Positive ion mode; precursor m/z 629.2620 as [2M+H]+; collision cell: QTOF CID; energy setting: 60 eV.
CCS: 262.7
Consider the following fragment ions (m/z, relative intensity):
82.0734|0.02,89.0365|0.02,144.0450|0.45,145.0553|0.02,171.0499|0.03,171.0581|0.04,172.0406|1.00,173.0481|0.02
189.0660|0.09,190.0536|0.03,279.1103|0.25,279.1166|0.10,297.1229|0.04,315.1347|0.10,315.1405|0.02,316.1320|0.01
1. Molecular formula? C17H18N2O4
2. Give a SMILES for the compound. O=C(NC1CCCC(C(=O)O)C1)c1cc2ccccc2c(=O)[nH]1
